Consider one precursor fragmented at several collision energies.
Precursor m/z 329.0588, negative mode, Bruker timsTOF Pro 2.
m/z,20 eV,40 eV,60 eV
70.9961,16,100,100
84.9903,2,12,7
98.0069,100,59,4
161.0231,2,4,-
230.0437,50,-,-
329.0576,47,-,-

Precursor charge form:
[M-H]-
Main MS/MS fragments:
230.0437 C10H7F3NO2-, 98.0069 C4H4NS-, 84.9903 CF3O-
Give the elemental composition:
C14H13F3N2O2S
Identify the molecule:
4-methyl-N-{1-[4-(trifluoromethoxy)phenyl]ethyl}-1,3-thiazole-5-carboxamide
Give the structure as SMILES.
Cc1ncsc1C(=O)NC(C)c1ccc(OC(F)(F)F)cc1
